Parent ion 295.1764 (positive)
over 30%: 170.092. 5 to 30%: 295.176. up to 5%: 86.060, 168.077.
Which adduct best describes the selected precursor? [M+H]+
Formula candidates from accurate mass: C14H22N4O3 (-0.2 ppm), C14H30O2S2 (+1.4 ppm), C13H26O7 (+4.3 ppm); 7 CHNOPSFCl formulas within 5 ppm
Composition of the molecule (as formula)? C14H22N4O3
Give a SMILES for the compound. Cc1nnc(C2CN(C(=O)NCC3CCCC3)CCO2)o1
Instrument: Orbitrap ID-X
CE: 20% (normalized)
